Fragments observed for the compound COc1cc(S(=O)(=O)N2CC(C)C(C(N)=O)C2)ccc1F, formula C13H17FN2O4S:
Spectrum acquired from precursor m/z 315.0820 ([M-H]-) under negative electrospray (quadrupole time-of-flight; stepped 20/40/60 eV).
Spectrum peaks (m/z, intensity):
315.0838 | 100 (C13H16FN2O4S-); 189.0028 | 99 (C7H6FO3S-); 125.0407 | 48 (C7H6FO-); 110.0173 | 48 (C6H3FO-); 272.0762 | 41 (C12H15FNO3S-)
204.0135 | 40 (C7H7FNO3S-)
